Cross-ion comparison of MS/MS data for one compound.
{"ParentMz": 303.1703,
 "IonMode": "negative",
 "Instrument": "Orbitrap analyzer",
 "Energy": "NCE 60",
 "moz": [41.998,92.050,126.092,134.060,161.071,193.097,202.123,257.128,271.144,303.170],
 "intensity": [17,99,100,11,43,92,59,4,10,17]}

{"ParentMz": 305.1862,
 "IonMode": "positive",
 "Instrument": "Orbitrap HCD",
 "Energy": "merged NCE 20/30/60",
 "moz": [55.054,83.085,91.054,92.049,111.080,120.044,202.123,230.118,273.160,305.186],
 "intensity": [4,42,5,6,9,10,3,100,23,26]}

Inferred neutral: 304.1776 from 303.1703 as [M-H]-; 304.1789 from 305.1862 as [M+H]+
Formula	C17H24N2O3
Fragments	from the [M-H]- precursor, 202.123 C13H16NO-, 193.097 C10H13N2O2-, 161.071 C9H9N2O-, 126.092 C7H12NO-, 92.050 C6H6N-
Smiles	COCCNC(=O)c1cccc(NC(=O)C2CCCCC2)c1
Name	3-[(cyclohexylcarbonyl)amino]-N-(2-methoxyethyl)benzamide
